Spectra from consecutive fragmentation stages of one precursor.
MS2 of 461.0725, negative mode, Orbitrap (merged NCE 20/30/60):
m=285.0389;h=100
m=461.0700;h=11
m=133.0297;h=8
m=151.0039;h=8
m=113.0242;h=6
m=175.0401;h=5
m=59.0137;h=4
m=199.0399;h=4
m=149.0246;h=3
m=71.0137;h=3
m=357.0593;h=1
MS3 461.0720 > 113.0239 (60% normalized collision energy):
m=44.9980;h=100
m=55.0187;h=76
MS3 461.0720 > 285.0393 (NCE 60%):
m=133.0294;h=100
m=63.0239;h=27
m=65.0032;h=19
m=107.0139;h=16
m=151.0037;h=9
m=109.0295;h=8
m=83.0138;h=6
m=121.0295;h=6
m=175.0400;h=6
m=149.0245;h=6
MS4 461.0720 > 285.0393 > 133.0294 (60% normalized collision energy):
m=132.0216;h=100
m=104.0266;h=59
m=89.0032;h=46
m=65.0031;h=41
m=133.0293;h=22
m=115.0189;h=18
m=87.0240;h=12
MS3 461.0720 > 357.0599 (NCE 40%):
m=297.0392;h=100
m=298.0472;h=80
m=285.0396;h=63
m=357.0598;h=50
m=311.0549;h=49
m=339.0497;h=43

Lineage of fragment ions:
C21H17O12- -(C16H12O9)-> C5H5O3-
C21H17O12- -(C6H8O6)-> C15H9O6- -(C7H4O4)-> C8H5O2-
C21H17O12- -(C3H4O4)-> C18H13O8-
adduct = [M-H]-
formula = C21H18O12
class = Phenylpropanoids and polyketides > Flavonoids > Flavonoid glycosides
np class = Shikimates and Phenylpropanoids; Flavonoids
smiles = O=C(O)C1OC(Oc2cc(O)c3c(=O)cc(-c4ccc(O)c(O)c4)oc3c2)C(O)C(O)C1O
name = Luteolin-7-glucuronide
reported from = Cynara cardunculus, Sonchus arvensis and 74 more
